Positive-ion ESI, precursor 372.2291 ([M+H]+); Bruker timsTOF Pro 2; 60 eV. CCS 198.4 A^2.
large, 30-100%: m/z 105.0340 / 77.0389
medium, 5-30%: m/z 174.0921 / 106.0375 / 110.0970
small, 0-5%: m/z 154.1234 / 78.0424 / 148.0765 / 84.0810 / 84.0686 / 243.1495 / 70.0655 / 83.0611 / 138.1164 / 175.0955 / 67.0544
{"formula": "C21H29N3O3", "groups": "amide, lactam, tertiary amine, benzene ring, piperazine", "smiles": "O=C(c1ccccc1)N1CCN(C2CCCN(C3CCOCC3)C2=O)CC1"}
